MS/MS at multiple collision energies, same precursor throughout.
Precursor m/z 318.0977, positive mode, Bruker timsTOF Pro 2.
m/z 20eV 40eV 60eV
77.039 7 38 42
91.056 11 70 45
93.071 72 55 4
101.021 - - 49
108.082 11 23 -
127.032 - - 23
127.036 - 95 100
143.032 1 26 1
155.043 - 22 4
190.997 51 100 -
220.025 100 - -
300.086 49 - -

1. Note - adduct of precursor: [M+H]+
2. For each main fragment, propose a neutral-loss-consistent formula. 127.036 C7H5F2+, 77.039 C6H5+
3. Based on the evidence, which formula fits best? C14H17F2NO3S
4. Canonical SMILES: Cc1cc(F)c(S(=O)(=O)NCC2CC3CCC2O3)cc1F
